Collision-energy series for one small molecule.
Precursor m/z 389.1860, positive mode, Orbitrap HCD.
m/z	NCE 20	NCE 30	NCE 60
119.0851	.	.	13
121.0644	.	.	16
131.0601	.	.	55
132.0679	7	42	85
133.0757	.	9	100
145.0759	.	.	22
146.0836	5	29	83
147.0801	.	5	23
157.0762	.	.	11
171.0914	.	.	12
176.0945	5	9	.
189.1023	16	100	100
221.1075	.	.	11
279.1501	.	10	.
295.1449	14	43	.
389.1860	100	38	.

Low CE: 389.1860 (C24H25N2O3+) most intense. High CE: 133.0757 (C8H9N2+) most intense.
ADDUCT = [M+H]+
FRAGMENTS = 295.1449 C18H19N2O2+; 221.1075 C15H13N2+; 189.1023 C11H13N2O+; 171.0914 C11H11N2+; 157.0762 C10H9N2+; 147.0801 C10H11O+; 146.0836 C9H10N2+; 145.0759 C9H9N2+
FORMULA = C24H24N2O3
SMILES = Cc1ccc(OCC(O)Cn2c(COc3ccccc3)nc3ccccc32)cc1
